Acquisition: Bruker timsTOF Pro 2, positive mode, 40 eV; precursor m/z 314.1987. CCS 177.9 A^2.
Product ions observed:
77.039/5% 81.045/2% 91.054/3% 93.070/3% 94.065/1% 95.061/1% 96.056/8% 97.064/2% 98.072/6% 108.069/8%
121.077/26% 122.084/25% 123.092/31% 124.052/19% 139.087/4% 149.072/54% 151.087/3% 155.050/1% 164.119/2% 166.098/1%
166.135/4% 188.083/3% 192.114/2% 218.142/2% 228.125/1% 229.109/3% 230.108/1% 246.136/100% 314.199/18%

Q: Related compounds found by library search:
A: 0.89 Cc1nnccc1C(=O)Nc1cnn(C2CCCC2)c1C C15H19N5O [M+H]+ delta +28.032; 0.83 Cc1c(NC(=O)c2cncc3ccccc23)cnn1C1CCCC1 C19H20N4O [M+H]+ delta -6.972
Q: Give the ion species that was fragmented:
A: [M+H]+
Q: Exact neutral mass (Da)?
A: 313.1903
Q: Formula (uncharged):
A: C17H23N5O
Q: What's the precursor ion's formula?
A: C17H24N5O+
Q: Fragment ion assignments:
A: 246.136 C12H16N5O+; 149.072 C8H9N2O+; 123.092 C7H11N2+; 122.084 C7H10N2+; 121.077 C7H9N2+
Q: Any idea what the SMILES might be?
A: c1nn(C2CCCC2)c(C)c1NC(=O)c1cc(C)nnc1CC
